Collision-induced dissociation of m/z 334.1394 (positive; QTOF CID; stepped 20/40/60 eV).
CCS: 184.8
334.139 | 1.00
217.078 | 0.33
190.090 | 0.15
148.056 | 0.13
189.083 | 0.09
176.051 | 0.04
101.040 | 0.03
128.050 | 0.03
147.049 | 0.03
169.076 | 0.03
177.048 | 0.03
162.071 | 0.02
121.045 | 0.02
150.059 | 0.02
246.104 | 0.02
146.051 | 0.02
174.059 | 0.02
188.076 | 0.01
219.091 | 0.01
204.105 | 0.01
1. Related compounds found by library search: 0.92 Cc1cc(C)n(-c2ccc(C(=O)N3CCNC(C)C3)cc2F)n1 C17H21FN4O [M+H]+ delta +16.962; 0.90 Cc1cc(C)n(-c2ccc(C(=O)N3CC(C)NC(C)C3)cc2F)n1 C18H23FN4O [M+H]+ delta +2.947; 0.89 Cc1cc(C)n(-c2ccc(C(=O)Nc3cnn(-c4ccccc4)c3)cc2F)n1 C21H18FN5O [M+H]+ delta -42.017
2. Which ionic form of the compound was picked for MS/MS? [M+H]+
3. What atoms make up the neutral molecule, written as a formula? C17H20FN3OS
4. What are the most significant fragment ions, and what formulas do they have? 217.078 C12H10FN2O+, 190.090 C11H11FN2+, 148.056 C9H7FN+
5. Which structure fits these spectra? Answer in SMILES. Cc1cc(C)n(-c2ccc(C(=O)N3CCCSCC3)cc2F)n1
